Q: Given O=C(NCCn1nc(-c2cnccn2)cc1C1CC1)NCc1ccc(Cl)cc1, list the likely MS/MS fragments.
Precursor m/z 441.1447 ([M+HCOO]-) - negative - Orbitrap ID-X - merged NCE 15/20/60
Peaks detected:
strong [over 30%] | 44.998 185.082 395.139
medium [5 to 30%] | 183.032 441.144
weak [up to 5%] | 41.998
